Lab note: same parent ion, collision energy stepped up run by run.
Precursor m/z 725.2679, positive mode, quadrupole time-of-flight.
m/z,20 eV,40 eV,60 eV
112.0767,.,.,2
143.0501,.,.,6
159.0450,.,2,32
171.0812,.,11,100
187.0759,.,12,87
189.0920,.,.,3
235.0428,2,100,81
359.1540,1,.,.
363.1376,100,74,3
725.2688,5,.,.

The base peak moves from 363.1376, C18H23N2O4S+, at the lowest energy to 171.0812, C12H11O+, at the highest.
ADDUCT	[2M+H]+
FORMULA	C18H22N2O4S
SMILES	c1ccc2c(OCC)ccc(S(=O)(=O)NC3CCN(C)C(=O)C3)c2c1
